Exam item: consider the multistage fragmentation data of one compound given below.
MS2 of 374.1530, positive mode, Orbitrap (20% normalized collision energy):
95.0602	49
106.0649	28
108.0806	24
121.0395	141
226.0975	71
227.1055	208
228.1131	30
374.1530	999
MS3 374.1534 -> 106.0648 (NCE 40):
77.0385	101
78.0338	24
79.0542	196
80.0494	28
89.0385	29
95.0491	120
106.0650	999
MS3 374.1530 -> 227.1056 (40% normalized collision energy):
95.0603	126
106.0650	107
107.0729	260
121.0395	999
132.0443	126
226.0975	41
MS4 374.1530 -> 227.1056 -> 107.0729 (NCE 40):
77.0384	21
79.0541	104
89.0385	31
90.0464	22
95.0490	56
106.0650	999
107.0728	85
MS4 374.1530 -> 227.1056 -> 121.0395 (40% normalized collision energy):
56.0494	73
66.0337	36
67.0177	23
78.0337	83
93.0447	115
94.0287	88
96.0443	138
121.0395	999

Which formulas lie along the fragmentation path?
C19H24N3O3S+ -(C12H16N2O3S)-> C7H8N+
{"adduct": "[M+H]+", "formula": "C19H23N3O3S", "smiles": "O=C(Nc1cccnc1)Nc1cccc(CS(=O)(=O)C2CCCCC2)c1"}
